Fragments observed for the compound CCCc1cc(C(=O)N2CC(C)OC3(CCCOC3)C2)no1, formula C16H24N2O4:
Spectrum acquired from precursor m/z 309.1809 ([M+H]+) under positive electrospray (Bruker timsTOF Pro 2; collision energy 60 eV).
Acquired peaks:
69.0704, 6 "C5H9+"
77.0391, 23 "C6H5+"
79.0547, 24 "C6H7+"
84.0452, 5 "C4H6NO+"
97.0650, 61 "C6H9O+"
137.0712, 4 "C7H9N2O+"
138.0553, 100 "C7H8NO2+"
156.0657, 6 "C7H10NO3+"
